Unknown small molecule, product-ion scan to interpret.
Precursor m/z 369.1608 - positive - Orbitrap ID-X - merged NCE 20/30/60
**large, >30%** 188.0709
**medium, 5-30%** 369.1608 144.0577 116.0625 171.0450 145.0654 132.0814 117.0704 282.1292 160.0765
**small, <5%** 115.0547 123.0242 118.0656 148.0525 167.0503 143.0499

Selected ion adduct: [M+H]+. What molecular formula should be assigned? C21H21FN2O3. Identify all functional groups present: amide; lactam; benzene ring; morpholine; aryl fluoride. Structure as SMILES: O=C1CCCc2cc(C(=O)N3CCOC(c4ccc(F)cc4)C3)ccc2N1.
